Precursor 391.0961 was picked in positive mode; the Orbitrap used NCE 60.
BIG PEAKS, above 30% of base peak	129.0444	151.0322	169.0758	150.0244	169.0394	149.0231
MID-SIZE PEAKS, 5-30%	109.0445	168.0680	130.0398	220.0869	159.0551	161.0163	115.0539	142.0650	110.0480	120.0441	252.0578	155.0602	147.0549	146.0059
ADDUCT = [M+H]+
FORMULA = C19H14N6O2S
GROUPS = ester; benzene ring; imidazole; pyrimidine
SMILES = n12nnc(C(=O)OCC)c1nc(Sc1nc3ccccc3[nH]1)c1ccccc12
